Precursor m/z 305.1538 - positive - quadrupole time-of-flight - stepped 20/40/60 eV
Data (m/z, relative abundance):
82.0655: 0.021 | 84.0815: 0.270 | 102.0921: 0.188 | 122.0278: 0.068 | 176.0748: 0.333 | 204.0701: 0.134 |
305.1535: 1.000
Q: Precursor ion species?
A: [M+H]+
Q: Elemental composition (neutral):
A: C13H24N2O4S
Q: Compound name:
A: 1-{1-[1-(ethanesulfonyl)piperidine-3-carbonyl]azetidin-3-yl}ethan-1-ol
Q: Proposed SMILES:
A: CCS(=O)(=O)N1CCCC(C(=O)N2CC(C(C)O)C2)C1
